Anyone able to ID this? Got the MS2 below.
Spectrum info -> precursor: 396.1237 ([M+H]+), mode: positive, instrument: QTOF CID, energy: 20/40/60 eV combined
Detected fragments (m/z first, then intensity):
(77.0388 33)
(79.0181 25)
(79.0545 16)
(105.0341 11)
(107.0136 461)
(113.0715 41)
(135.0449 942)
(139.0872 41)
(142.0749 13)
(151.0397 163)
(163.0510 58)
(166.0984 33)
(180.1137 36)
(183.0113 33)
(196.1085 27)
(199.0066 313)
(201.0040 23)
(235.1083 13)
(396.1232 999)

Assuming [M+H]+, what neutral mass results? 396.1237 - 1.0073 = 395.1164 Da.
Q: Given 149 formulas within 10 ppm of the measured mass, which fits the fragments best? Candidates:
C18H17N7O2S -0.1 ppm, 100%
C18H23ClN3O3P -0.3 ppm, 100%
C15H15F2N7O4 +2.7 ppm, 100%
C17H21N3O6S +3.3 ppm, 100%
Candidates C17H21N3O6S and C18H17N7O2S explain the spectrum equally; C17H21N3O6S is correct (+3.3 ppm, RDBE 9).
With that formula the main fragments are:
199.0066 C8H7O4S+, loss of C9H15N3O2
163.0510 C8H7N2O2+, loss of C9H15NO4S
139.0872 C7H11N2O+, loss of C10H11NO5S
135.0449 C8H7O2+, loss of C9H15N3O4S
107.0136 C6H3O2+, loss of C11H19N3O4S
Output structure CC(C)c1nnc(C2CN(S(=O)(=O)c3ccc4c(c3)OCCO4)CCO2)o1, formula C17H21N3O6S.
